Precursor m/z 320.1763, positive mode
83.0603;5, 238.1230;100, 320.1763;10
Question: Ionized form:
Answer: [M+H]+
Question: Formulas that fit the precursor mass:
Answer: C20H21N3O (+1.8 ppm), C8H24F2N7O2P (-2.2 ppm), C12H25N5O3S (+3.8 ppm), C19H26ClNO (-4.0 ppm); 13 CHNOPSFCl formulas within 5 ppm
Question: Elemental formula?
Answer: C20H21N3O
Question: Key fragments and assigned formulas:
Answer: 238.1230 C16H16NO+; 83.0603 C4H7N2+
Question: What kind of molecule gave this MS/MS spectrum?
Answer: Benzenoids > Benzene and substituted derivatives > Diphenylmethanes
Question: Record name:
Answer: Imidafenacin
Question: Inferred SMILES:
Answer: Cc1nccn1CCC(C(N)=O)(c1ccccc1)c1ccccc1
Question: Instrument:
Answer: Orbitrap ID-X
Question: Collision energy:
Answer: 15% (normalized)
